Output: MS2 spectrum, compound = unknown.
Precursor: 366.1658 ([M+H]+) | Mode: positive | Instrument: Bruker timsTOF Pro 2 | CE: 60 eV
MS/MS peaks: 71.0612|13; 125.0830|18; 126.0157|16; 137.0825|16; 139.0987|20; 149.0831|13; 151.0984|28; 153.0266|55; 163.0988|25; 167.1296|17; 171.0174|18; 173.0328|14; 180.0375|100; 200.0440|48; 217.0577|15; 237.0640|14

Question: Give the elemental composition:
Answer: C16H18F3N7
Question: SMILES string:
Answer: [nH]1nc(N(C)C)nc1C1CCN(c2nc(C(F)(F)F)ccc2C#N)CC1
